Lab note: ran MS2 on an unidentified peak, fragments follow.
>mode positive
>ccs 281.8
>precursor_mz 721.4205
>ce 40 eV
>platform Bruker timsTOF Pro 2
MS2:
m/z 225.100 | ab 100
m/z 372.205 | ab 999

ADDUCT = [2M+Na]+
FORMULA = C22H27N3O
SMILES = CC(C(=O)Nc1ncccc1CN1CCc2ccccc2CC1)C1CC1
